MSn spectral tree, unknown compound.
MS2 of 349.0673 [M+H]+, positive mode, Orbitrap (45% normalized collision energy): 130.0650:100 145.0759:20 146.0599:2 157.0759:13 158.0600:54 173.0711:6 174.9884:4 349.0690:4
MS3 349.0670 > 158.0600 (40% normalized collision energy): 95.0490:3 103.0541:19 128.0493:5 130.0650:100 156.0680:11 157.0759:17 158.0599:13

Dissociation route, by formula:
C16H17N2O3S2+ -(C6H9NO2S2)-> C10H8NO+
Question: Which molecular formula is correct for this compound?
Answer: C16H16N2O3S2
Question: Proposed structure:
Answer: CCc1ccc(S(=O)(=O)NCc2cccnc2-c2ccco2)s1
